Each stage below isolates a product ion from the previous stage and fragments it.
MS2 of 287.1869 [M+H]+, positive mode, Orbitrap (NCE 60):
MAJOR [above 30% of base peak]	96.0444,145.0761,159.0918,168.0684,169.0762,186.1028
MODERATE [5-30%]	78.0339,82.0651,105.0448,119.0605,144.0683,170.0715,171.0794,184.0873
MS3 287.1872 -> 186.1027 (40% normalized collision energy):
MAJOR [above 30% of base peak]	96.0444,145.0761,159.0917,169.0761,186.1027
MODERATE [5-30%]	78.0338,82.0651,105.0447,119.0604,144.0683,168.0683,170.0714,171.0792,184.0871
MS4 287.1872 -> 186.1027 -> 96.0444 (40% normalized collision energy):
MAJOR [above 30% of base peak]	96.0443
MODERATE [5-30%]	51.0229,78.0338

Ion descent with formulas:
C16H23N4O+ -(C5H11NO)-> C11H12N3+
Question: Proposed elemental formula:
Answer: C16H22N4O
Question: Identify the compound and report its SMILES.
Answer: Cc1nn(-c2ccccn2)c(C)c1CNCC1CCCO1
